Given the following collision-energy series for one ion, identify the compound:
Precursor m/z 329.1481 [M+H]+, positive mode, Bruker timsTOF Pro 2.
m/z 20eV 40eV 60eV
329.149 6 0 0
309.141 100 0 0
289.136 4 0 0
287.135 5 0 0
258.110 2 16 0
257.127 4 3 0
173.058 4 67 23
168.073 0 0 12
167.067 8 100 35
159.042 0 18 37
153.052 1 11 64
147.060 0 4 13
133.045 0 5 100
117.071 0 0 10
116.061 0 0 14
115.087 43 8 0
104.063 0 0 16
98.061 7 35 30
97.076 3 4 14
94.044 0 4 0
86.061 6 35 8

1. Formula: C16H19F3N2O2
2. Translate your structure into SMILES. CC(CC(=O)N1CCNC(=O)CC1)c1ccc(C(F)(F)F)cc1
